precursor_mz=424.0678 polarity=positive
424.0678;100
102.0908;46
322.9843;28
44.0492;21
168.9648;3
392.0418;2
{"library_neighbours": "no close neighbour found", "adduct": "[M+H]+", "neutral_mass": "423.0616", "formula": "C18H22BrN3O2S", "groups": "methoxy, tertiary amine, thioether, benzene ring, pyrimidine, aryl bromide", "smiles": "COCCCN1CCc2[nH]c(SCc3cccc(Br)c3)nc(=O)c2C1", "instrument": "Orbitrap ID-X", "collision_energy": "NCE 20%"}
